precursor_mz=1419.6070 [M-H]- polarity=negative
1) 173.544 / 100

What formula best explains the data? C65H92N14O18S2
MS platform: Orbitrap ID-X
CE: NCE 30
